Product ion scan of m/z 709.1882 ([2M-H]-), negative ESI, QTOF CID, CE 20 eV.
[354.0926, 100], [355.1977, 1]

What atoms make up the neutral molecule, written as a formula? C18H17N3O3S. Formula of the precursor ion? C36H33N6O6S2-. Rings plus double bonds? 12.
